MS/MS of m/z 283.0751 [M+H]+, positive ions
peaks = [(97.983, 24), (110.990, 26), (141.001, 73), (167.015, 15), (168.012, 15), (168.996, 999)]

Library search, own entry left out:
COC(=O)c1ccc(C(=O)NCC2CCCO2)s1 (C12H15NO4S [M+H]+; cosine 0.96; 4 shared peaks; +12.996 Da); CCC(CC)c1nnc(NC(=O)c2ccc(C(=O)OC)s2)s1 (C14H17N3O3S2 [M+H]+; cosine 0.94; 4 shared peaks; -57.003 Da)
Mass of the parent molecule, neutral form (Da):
282.0674
Top-ranked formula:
C12H14N2O4S
Which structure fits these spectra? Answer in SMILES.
COC(=O)c1ccc(C(=O)NC2CCC(=O)NC2)s1
MS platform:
Bruker timsTOF Pro 2
Energy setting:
40 eV
CCS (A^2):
190.2
